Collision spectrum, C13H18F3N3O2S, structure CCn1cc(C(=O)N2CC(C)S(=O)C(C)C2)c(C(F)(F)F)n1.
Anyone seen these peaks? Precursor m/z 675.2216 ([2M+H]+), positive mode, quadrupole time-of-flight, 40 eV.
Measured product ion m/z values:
338.115 100 C13H19F3N3O2S+
130.069 39 C6H12NS+
248.101 28 C10H13F3N3O+
228.096 6
73.011 4 C3H5S+
132.064 3
Ion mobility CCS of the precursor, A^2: 247.8
